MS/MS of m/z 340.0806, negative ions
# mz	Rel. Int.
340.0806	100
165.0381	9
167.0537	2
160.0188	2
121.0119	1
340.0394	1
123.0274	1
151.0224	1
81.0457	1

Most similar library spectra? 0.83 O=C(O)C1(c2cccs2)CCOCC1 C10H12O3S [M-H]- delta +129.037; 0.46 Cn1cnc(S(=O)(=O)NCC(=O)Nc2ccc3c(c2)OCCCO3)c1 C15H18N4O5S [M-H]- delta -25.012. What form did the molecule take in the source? [M-H]-. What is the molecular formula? C14H19N3O3S2. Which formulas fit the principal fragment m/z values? 165.0381 C9H9OS-. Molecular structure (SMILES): n1(C)cc(S(=O)(=O)NCC2(c3cccs3)CCOCC2)cn1. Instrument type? Orbitrap ID-X. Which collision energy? NCE 20.
